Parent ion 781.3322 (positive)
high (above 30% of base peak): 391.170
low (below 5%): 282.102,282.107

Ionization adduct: [2M+H]+
What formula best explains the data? C21H22N6S
Determine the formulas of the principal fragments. 391.170 C21H23N6S+
Which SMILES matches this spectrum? Cc1ccc(-c2csc3ncnc(NCCn4cnnc4C4CC4)c23)cc1C
Which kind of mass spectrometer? Bruker timsTOF Pro 2
Energy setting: 20 eV
CCS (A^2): 273.4
